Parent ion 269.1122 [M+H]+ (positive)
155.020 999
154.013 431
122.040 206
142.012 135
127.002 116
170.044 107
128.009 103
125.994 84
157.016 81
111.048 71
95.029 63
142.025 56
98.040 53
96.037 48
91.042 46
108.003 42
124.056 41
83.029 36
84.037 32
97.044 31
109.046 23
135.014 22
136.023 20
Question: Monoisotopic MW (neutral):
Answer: 268.1046
Question: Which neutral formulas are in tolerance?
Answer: C13H17FN2OS (+1.3 ppm), C10H18F2N2O2S (-2.9 ppm), C8H12N8O3 (+6.3 ppm); 24 CHNOPSFCl formulas within 10 ppm
Question: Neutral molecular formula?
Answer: C13H17FN2OS
Question: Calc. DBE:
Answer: 6
Question: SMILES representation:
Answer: CSc1ccc(NCC(=O)NCC2CC2)cc1F
Question: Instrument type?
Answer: Bruker timsTOF Pro 2
Question: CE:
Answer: 60 eV
Question: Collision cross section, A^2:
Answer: 167.3
